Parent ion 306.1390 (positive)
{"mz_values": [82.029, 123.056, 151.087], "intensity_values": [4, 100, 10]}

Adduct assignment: [M+H]+
Formula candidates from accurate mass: C14H19N5OS (+2.3 ppm), C8H21F2N5O3S (-5.2 ppm), C8H22Cl2FN7 (+6.4 ppm), C15H20N3O2P (+7.9 ppm); 27 CHNOPSFCl formulas within 10 ppm
Deduce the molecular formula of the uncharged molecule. C14H19N5OS
Sum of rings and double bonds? 8
Structural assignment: n1(CC)nc(C)c(C(=O)Nc2nc(C3(C)CC3)ns2)c1C
Instrument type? Bruker timsTOF Pro 2
CE: 60 eV
Collision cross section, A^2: 175.8
